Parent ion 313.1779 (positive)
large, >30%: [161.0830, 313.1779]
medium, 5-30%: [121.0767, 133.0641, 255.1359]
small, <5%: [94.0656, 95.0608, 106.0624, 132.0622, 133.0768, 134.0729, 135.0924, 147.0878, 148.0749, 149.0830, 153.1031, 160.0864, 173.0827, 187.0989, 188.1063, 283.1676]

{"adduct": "[M+H]+", "formula": "C16H20N6O", "fragments": "255.1359 C13H15N6+, 161.0830 C8H9N4+, 121.0767 C7H9N2+", "smiles": "Cn1cc(C2CN(c3ccnc4c3cnn4C)CC2CO)cn1", "instrument": "Bruker timsTOF Pro 2", "collision_energy": "40 eV", "ccs": "178.0"}
